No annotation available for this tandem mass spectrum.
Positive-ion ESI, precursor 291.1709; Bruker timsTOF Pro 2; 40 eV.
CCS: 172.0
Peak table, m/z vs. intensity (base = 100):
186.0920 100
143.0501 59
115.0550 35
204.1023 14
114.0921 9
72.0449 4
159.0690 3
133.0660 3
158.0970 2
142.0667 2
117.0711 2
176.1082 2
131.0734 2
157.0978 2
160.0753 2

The [M+H]+ assignment implies a neutral mass of 291.1709 - 1.0073 = 290.1636 Da.
Got 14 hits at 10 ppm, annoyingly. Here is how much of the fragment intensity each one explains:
C16H22N2O3 +2.0 ppm, 99%
C14H19FN6 -6.5 ppm, 62%
C9H19FN8O2 +7.3 ppm, 84%
Taking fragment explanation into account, C16H22N2O3 ranks highest (+2.0 ppm; RDBE 7).
Explained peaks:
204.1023 C12H14NO2+, loss of morpholine (C4H9NO)
186.0920 C12H12NO+, loss of C4H11NO2
143.0501 C10H7O+, loss of C6H16N2O2
115.0550 C9H7+, loss of C7H16N2O3
114.0921 C6H12NO+, loss of C10H11NO2
Fragment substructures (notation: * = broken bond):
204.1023 *CCNC(=O)C1(O)Cc2ccccc2C1
186.0920 *CCNC(=O)C1(*)Cc2ccccc2C1
143.0501 *C(=O)C1(*)Cc2ccccc2C1
115.0550 *C1(*)Cc2ccccc2C1
It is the C16H22N2O3 compound drawn as O=C(NCCN1CCOCC1)C1(O)Cc2ccccc2C1.
